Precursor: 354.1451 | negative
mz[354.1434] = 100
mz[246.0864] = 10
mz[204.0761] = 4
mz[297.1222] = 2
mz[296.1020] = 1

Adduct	[M-H]-
Formula	C19H21N3O4
Precursor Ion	C19H20N3O4-
Fragments	246.0864 C12H12N3O3-; 204.0761 C10H10N3O2-
Groups	ketone; methoxy; benzene ring; pyrimidine
Smiles	c1(=O)c2c(n(C)c(=O)n1C)NC(C)C(C(C)=O)=C2c1ccc(OC)cc1
Instrument	Orbitrap ID-X
Collision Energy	NCE 20%
